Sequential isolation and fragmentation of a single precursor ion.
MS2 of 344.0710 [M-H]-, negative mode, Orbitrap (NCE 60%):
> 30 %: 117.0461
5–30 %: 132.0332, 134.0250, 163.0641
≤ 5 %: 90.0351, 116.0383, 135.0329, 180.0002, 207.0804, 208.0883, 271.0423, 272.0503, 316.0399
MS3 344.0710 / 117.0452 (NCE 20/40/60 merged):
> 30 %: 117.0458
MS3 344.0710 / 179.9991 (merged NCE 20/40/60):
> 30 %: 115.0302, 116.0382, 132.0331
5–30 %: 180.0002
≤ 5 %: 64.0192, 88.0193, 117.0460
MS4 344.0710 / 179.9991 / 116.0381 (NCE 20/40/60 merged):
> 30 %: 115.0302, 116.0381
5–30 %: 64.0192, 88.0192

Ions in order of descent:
C16H14N3O4S-, minus C9H9NO4S gives C7H5N2-
C16H14N3O4S-, minus C9H10NO2 gives C7H4N2O2S-, minus O2S gives C7H4N2-
{"formula": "C16H15N3O4S", "smiles": "CCOC(=O)c1ccc(NS(=O)(=O)c2c[nH]c3ncccc23)cc1"}
